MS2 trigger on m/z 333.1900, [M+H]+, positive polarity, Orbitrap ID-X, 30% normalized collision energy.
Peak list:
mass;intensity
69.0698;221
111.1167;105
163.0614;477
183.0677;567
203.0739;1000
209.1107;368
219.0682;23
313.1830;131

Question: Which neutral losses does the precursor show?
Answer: FH (hydrogen fluoride) to 313.1830
Question: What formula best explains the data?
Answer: C15H23F3N4O
Question: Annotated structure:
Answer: CC(C1CCCCC1)N(C)C(=O)Nc1cn(C)nc1C(F)(F)F
